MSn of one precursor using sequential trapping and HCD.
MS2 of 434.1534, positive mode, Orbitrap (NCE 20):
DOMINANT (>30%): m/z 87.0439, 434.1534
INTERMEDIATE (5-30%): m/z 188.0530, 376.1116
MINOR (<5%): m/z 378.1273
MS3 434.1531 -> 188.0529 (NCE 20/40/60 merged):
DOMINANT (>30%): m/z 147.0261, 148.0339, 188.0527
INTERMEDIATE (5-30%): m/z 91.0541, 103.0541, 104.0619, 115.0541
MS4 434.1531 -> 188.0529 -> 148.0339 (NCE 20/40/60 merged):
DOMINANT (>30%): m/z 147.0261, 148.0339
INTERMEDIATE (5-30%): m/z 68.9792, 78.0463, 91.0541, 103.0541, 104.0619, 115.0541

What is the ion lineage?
C24H24N3O3S+ -(C13H14N2O3)-> C11H10NS+ -(C2H2N)-> C9H8S+
Question: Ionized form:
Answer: [M+H]+
Question: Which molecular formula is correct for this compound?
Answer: C24H23N3O3S
Question: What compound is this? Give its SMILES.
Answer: Cc1ccc(-c2csc(Cn3nc(CC4OCCCO4)c4ccccc4c3=O)n2)cc1
Question: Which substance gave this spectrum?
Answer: PHT-7.3
